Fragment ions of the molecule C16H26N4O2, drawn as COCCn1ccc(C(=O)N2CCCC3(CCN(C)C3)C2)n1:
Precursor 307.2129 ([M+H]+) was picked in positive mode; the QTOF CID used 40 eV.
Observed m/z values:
**major (over 30%)** 153.0666 [C7H9N2O2+]
**moderate (5 to 30%)** 94.0658 [C6H8N+] 95.0247 [C4H3N2O+] 110.0971 [C7H12N+] 122.0969 [C8H12N+] 153.1394 [C9H17N2+] 155.0821 [C7H11N2O2+]
**minor (up to 5%)** 95.0861 [C7H11+] 139.0872 [C7H11N2O+] 246.1610 [C14H20N3O+] 307.2144 [C16H27N4O2+]
CCS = 177.0
